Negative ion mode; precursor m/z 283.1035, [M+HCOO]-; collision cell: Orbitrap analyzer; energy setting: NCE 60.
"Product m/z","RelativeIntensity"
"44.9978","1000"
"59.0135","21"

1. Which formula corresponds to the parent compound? C9H18O7
2. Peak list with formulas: 44.9978 CHO2-
3. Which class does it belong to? Organic oxygen compounds / Organooxygen compounds
4. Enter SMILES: CC(O)COC1OC(CO)C(O)C(O)C1O
5. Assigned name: 2-Hydroxypropyl beta-D-glucopyranoside
